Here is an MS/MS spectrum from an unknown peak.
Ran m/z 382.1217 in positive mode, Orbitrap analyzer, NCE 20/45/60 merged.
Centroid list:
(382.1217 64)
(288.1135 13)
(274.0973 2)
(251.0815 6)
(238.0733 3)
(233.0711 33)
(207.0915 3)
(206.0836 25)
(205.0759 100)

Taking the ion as [M+H]+, the neutral mass is 382.1217 - 1.0073 = 381.1144 Da.
Elemental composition C20H19N3O3S (-0.8 ppm, RDBE 13), picked from 60 formulas within 5 ppm.
Key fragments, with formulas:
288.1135 C18H14N3O+, loss of C2H6O2S
233.0711 C15H9N2O+, loss of C5H11NO2S
205.0759 C14H9N2+, loss of C6H11NO3S
The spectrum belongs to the C20H19N3O3S compound CSCCC(NC(=O)c1cc(-c2ccccn2)nc2ccccc12)C(=O)O.
